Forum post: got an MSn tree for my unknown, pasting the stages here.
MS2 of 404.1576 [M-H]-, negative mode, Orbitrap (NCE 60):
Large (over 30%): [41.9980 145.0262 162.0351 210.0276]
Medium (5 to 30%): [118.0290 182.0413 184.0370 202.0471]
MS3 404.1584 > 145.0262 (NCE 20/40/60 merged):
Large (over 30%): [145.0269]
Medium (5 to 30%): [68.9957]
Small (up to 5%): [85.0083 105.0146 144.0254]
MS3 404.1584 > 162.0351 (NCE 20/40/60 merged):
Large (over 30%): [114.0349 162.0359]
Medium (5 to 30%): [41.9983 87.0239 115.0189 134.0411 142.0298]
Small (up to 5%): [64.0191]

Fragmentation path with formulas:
C21H21F3N3O2- -(C14H17N3O2)-> C7H4F3-
FORMULA: C21H22F3N3O2
SMILES: O=C(CNC(=O)c1cccc(C(F)(F)F)c1)NC1CCN(Cc2ccccc2)C1
